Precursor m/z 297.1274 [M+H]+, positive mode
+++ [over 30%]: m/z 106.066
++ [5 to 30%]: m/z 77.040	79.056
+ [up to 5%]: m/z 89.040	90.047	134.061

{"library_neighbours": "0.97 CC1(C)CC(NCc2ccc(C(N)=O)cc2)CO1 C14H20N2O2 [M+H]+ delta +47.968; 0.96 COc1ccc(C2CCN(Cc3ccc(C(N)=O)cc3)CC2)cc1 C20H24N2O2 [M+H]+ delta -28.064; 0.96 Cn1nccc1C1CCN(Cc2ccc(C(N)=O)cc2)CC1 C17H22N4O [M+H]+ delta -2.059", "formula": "C14H20N2O3S", "precursor_ion": "C14H21N2O3S+", "fragments": "106.066 C7H8N+, 79.056 C6H7+, 77.040 C6H5+", "rdbe": "6", "smiles": "C(N)(=O)c1ccc(CN2CCS(=O)(=O)CCC2C)cc1", "instrument": "Bruker timsTOF Pro 2", "collision_energy": "60 eV", "ccs": "171.6"}
